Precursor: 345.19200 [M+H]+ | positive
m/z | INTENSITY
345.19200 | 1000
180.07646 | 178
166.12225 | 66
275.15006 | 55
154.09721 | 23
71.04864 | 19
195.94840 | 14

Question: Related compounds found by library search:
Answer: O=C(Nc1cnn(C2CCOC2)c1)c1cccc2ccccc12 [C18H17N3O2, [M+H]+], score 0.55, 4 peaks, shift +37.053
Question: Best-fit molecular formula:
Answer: C18H24N4O3
Question: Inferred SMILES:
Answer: CCCCOc1ccc(NC(=O)Nc2cnn(C3CCOC3)c2)cc1
Question: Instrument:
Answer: Orbitrap ID-X
Question: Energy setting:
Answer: 20% (normalized)
